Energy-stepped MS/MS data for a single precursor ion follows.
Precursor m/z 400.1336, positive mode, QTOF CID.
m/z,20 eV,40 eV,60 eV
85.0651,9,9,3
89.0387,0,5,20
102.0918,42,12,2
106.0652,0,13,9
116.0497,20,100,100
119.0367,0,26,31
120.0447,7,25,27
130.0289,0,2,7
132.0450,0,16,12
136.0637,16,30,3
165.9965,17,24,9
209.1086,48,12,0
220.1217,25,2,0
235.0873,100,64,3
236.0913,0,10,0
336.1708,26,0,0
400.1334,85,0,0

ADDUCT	[M+H]+
FRAGMENTS	220.1217 C12H16N2O2+, 165.9965 C7H4NO2S+, 136.0637 C7H8N2O+, 132.0450 C8H6NO+, 120.0447 C7H6NO+, 119.0367 C7H5NO+, 116.0497 C8H6N+, 106.0652 C7H8N+
FORMULA	C20H21N3O4S
SMILES	N#Cc1ccc(CS(=O)(=O)Nc2ccccc2C(=O)NCC2CCCO2)cc1
